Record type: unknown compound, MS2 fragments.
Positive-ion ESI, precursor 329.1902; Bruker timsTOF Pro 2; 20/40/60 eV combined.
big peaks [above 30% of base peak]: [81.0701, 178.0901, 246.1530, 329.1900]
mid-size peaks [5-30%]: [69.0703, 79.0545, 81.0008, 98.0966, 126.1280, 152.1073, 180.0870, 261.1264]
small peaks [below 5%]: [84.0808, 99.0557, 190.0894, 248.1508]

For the [M+H]+ case the neutral comes to 329.1902 - 1.0073 = 328.1829 Da.
Searched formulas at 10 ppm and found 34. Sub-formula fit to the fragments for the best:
C14H22F2N6O +1.9 ppm, 98%
C16H28N2O3S +2.6 ppm, 98%
C17H21FN6 +5.3 ppm, 97%
Equally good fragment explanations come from C16H28N2O3S and C14H22F2N6O. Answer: C16H28N2O3S, with +2.6 ppm error and RDBE 4.
Taking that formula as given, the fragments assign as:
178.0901 C7H16NO2S+, loss of C9H13NO
126.1280 C8H16N+, loss of C8H13NO3S
98.0966 C6H12N+, loss of C10H17NO3S
81.0701 C6H9+, loss of C10H20N2O3S
69.0703 C5H9+, loss of C11H20N2O3S
Record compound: 3-cyclopropyl-3-(1-cyclopropylethyl)-1-[(1R,2R)-2-methanesulfonylcyclohexyl]urea [C16H28N2O3S] CC(C1CC1)N(C(=O)NC1CCCCC1S(C)(=O)=O)C1CC1
